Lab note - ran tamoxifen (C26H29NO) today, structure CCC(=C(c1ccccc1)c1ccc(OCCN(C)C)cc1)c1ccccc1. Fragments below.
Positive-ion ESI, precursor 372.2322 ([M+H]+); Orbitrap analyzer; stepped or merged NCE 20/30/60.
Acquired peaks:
42.0338	4 "C2H4N+"
44.0494	14 "C2H6N+"
56.0494	2 "C3H6N+"
57.0572	3 "C3H7N+"
70.0649	9 "C4H8N+"
72.0804	100 "C4H10N+"
91.0540	3 "C7H7+"
129.0695	3 "C10H9+"
372.2316	59 "C26H30NO+"
